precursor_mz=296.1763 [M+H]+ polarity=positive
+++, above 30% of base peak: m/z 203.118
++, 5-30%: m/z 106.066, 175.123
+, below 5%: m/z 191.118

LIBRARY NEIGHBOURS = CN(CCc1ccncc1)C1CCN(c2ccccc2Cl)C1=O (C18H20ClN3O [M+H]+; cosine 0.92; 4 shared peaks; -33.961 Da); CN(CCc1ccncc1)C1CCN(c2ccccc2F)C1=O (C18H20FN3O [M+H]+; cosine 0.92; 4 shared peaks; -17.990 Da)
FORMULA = C18H21N3O
FRAGMENTS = 203.118 C12H15N2O+; 191.118 C11H15N2O+; 175.123 C11H15N2+; 106.066 C7H8N+
RDBE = 10
GROUPS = lactam; tertiary amine; benzene ring; pyridine
SMILES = CN(CCc1ccncc1)C1CCN(c2ccccc2)C1=O
INSTRUMENT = Bruker timsTOF Pro 2
COLLISION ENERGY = 20 eV
CCS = 166.0
